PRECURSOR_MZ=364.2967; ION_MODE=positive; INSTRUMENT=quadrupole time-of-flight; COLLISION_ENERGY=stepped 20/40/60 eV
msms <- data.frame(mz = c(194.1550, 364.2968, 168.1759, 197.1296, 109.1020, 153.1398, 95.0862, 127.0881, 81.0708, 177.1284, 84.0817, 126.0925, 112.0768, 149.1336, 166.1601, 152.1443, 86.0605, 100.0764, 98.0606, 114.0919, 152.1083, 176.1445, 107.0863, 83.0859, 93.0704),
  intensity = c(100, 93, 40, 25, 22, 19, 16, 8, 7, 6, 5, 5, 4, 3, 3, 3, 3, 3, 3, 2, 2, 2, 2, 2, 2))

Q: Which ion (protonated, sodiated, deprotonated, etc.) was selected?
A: [M+H]+
Q: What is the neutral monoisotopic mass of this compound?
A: 363.2886
Q: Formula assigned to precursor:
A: C21H38N3O2+
Q: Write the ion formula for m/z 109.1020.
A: C8H13+
Q: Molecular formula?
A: C21H37N3O2
Q: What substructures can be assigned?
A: amide, urea, piperidine
Q: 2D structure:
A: CC(C)C(=O)N1CCC(NC(=O)N2CCCC3(CCCCC3)CC2)CC1
